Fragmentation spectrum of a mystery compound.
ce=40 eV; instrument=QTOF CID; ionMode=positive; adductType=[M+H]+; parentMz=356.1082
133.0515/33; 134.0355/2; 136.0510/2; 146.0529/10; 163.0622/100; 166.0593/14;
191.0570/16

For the [M+H]+ case the neutral comes to 356.1082 - 1.0073 = 355.1009 Da.
Of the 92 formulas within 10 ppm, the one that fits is C13H12F3N7O2 (+1.3 ppm, RDBE 10).
Interpreting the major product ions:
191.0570 C8H7N4O2+, loss of C5H6F3N3
166.0593 C5H7F3N3+, loss of C8H6N4O2
146.0529 C5H6F2N3+, loss of C8H7FN4O2
Which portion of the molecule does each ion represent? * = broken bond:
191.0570 *C(=O)Cn1cnc2c(cnn2C)c1=O
166.0593 *Nc1cc(C(F)(F)F)nn1C
We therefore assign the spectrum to Cn1nc(C(F)(F)F)cc1NC(=O)Cn1cnc2c(cnn2C)c1=O, a compound of formula C13H12F3N7O2.
